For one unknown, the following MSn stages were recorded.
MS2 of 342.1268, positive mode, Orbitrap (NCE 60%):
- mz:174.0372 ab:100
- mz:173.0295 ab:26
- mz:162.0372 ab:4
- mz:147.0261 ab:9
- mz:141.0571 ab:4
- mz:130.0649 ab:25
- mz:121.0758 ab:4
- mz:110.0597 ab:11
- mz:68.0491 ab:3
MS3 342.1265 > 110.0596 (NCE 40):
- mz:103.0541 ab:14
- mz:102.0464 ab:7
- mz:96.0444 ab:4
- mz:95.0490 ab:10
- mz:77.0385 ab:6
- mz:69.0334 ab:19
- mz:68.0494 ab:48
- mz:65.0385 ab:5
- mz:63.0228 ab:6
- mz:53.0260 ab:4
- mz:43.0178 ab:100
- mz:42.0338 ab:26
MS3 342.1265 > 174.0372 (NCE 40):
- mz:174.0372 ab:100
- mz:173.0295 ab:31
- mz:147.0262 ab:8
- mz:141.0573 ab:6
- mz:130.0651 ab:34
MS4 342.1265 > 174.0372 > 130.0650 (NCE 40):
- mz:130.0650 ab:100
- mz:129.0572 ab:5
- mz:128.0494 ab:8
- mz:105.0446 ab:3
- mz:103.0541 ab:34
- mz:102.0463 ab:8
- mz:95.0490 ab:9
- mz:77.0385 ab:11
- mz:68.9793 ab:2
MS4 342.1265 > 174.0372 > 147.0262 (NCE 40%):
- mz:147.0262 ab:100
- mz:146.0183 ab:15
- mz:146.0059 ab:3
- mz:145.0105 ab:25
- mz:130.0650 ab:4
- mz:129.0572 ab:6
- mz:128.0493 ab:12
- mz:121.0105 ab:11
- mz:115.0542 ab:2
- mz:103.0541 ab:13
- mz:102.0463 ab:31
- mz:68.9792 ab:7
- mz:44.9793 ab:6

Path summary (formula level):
C18H20N3O2S+ -(C12H12N2OS)-> C6H8NO+
C18H20N3O2S+ -(C8H12N2O2)-> C10H8NS+ -(CS)-> C9H8N+
C18H20N3O2S+ -(C8H12N2O2)-> C10H8NS+ -(CHN)-> C9H7S+
Fragmented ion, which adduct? [M+H]+. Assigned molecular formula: C18H19N3O2S. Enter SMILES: Cc1noc(C)c1CCC(=O)NCc1cccnc1-c1cccs1.
